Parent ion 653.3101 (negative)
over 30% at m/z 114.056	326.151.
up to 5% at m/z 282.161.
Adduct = [2M-H]-
Neutral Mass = 327.1583
Formula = C18H21N3O3
Fragments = 326.151 C18H20N3O3-, 114.056 C5H8NO2-
Smiles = Cc1nn(-c2ccccc2)c(C)c1CC(=O)N1CCC(C(=O)O)C1
Name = 1-[2-(3,5-dimethyl-1-phenyl-1H-pyrazol-4-yl)acetyl]pyrrolidine-3-carboxylic acid
Instrument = Bruker timsTOF Pro 2
Collision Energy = 40 eV
Ccs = 247.7
